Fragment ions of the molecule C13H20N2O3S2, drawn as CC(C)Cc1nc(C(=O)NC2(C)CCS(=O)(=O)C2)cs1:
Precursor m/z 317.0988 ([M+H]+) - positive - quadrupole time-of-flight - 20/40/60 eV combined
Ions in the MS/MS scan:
Product m/z	rel. int.
99.0268	42
140.0538	53
167.0644	126
168.0490	1000
185.0752	105
186.0612	83
317.0988	410
